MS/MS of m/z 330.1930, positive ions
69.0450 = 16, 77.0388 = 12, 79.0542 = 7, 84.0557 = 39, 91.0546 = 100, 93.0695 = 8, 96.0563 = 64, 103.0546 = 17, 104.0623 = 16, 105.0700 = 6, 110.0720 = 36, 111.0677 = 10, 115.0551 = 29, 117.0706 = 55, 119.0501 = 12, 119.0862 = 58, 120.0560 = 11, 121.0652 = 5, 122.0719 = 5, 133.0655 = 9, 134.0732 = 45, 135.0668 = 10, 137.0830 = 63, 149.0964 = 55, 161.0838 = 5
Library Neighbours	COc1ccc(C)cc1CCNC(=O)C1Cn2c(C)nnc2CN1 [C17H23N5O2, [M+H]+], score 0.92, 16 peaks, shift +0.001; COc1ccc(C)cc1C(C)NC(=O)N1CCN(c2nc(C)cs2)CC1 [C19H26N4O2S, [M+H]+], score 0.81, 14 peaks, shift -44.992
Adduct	[M+H]+
Neutral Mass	329.1852
Formula	C17H23N5O2
Fragments	149.0964 C10H13O+; 137.0830 C6H9N4+; 134.0732 C7H8N3+; 119.0862 C9H11+; 117.0706 C9H9+; 96.0563 C4H6N3+; 91.0546 C7H7+; 84.0557 C3H6N3+
Diagnostic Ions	91.0546 = benzyl/tropylium
Smiles	COc1cc(CCNC(=O)C2Cn3c(C)nnc3CN2)ccc1C
Instrument	Bruker timsTOF Pro 2
Collision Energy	60 eV
Ccs	169.2
